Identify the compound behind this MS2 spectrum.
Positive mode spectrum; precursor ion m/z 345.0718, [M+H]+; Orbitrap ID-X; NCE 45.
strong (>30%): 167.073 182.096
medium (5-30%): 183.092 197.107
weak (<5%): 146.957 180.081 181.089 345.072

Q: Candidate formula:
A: C17H16N2O2S2
Q: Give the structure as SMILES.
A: Cc1cccc(-c2ncccc2CNS(=O)(=O)c2cccs2)c1
Q: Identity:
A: N-{[2-(3-METHYLPHENYL)PYRIDIN-3-YL]METHYL}THIOPHENE-2-SULFONAMIDE
